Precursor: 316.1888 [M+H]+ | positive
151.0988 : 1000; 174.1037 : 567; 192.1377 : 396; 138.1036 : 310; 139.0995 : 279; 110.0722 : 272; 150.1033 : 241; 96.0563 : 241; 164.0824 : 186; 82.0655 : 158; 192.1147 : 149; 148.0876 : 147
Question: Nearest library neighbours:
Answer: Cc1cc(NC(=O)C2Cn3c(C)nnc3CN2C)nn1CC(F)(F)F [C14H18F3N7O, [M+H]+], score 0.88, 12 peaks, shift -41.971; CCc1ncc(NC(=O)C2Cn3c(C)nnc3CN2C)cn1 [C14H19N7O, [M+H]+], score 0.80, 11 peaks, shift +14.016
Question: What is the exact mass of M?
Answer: 315.1808
Question: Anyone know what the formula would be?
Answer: C15H21N7O
Question: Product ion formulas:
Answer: 174.1037 C10H12N3+; 164.0824 C8H10N3O+; 151.0988 C7H11N4+; 150.1033 C8H12N3+; 139.0995 C6H11N4+; 138.1036 C7H12N3+; 110.0722 C5H8N3+; 96.0563 C4H6N3+
Question: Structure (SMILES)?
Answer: Cc1nnc2n1CC(C(=O)Nc1cc(C3CC3)n(C)n1)N(C)C2
Question: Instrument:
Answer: Bruker timsTOF Pro 2
Question: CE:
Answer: 40 eV
Question: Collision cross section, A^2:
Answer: 178.3
